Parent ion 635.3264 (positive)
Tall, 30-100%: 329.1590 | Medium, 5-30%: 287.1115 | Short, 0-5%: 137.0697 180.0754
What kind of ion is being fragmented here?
[2M+Na]+
Enter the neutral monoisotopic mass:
306.1692
Q: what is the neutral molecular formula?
C15H22N4O3
Any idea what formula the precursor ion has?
C30H44N8NaO6+
2D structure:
CC(C)Oc1ncccc1CNC(=O)N1CCC(C(N)=O)C1
Which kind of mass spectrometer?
Bruker timsTOF Pro 2
Energy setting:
stepped 20/40/60 eV
Collision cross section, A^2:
242.9
